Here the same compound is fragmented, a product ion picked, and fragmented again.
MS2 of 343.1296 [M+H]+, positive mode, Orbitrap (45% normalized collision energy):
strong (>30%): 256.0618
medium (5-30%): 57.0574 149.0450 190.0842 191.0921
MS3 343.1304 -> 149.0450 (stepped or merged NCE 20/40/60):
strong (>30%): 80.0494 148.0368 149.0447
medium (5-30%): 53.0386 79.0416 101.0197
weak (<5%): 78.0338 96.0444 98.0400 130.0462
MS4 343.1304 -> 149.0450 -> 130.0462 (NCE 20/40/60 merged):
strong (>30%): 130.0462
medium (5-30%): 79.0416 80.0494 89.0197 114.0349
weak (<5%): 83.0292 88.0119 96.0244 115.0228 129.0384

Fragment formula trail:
C13H22F3N2O3S+ -(C7H16NO3S)-> C6H6F3N+ -(F)-> C6H6F2N+
Formula	C13H21F3N2O3S
Smiles	CC(C)NC(=O)CN1CC2C(C(F)(F)F)(CCCS2(=O)=O)C1
